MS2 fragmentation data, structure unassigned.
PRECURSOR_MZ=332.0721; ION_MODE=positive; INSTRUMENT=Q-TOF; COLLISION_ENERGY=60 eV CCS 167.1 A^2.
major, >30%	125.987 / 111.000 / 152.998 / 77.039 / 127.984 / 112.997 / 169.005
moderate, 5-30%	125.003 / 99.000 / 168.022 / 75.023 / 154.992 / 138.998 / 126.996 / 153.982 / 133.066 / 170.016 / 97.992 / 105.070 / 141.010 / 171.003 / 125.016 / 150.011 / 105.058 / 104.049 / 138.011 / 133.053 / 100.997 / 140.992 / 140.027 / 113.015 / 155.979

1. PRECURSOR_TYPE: [M+H]+
2. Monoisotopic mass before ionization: 331.0645
3. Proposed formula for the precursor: C14H19ClNO4S+
4. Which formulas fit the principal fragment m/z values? 169.005 C8H6ClO2+, 153.982 C7H3ClO2+, 141.010 C7H6ClO+, 126.996 C6H4ClO+, 125.016 C7H6Cl+, 111.000 C6H4Cl+, 77.039 C6H5+, 75.023 C6H3+
5. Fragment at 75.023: C6H3+
6. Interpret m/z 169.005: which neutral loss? C6H13NO2S
7. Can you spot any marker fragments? 125.016 = chlorobenzyl; 77.039 = phenyl
8. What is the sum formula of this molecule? C14H18ClNO4S
9. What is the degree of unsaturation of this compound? 6
10. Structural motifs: ester, methoxy, sulfonamide, benzene ring, aryl chloride
11. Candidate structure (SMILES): c1c(Cl)ccc(C(=O)OC)c1S(=O)(=O)N(C)C1CCCC1
12. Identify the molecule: methyl 4-chloro-2-[cyclopentyl(methyl)sulfamoyl]benzoate
